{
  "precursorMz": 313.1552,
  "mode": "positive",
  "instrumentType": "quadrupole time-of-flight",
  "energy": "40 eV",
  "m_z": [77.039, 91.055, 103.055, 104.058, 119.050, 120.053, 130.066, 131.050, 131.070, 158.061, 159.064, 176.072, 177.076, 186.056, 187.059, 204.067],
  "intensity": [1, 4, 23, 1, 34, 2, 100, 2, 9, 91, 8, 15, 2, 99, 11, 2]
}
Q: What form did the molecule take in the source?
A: [M+H]+
Q: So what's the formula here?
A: C18H20N2O3
Q: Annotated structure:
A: Cc1ccc(-c2ocnc2C(=O)N2CCC3(CCOC3)C2)cc1
